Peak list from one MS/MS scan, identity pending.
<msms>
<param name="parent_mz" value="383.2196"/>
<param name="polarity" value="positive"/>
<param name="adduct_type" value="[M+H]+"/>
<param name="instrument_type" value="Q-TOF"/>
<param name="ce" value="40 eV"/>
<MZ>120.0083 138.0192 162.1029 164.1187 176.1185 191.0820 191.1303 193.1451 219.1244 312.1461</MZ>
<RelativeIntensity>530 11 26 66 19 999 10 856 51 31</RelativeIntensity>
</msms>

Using [M+H]+, the arithmetic 383.2196 - 1.0073 gives 382.2123 Da for M.
Mass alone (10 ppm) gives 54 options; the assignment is C20H26N6O2, error +1.6 ppm, RDBE 11.
Product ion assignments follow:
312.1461 C16H18N5O2+, loss of pyrrolidine (C4H9N)
219.1244 C11H15N4O+, loss of C9H12N2O
193.1451 C10H17N4+, loss of C10H10N2O2
191.0820 C10H11N2O2+, loss of C10H16N4
164.1187 C9H14N3+, loss of C11H13N3O2
120.0083 C6H2NO2+, loss of C14H25N5
What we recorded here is 3-(5-cyclopropyl-1H-1,2,4-triazol-3-yl)-1-[5-(pyrrolidine-1-carbonyl)-1H-pyrrole-3-carbonyl]piperidine, with formula C20H26N6O2 and SMILES O=C(c1c[nH]c(C(=O)N2CCCC2)c1)N1CCCC(c2n[nH]c(C3CC3)n2)C1.
